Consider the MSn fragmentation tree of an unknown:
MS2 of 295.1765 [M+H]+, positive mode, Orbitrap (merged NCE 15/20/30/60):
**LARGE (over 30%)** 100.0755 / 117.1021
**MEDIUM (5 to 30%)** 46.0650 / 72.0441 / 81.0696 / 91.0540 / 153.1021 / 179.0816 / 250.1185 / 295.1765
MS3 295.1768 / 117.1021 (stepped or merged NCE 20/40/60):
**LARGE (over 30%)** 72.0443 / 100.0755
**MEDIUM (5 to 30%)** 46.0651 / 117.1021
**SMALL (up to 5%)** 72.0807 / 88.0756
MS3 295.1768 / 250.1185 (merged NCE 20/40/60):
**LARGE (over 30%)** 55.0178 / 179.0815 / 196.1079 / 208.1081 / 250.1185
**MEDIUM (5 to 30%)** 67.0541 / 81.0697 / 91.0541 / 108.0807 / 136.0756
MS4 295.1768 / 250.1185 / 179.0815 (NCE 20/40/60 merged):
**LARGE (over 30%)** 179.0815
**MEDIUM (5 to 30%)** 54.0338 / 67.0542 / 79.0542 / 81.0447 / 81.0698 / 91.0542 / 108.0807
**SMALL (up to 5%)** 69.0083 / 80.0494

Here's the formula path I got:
C14H23N4O3+, minus C9H10N2O2 gives C5H13N2O+
C14H23N4O3+, minus C2H7N gives C12H16N3O3+, minus C3H5NO gives C9H11N2O2+
{"formula": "C14H22N4O3", "smiles": "CN(C)C(=O)CCNC(=O)Nc1noc2c1CCCCC2"}
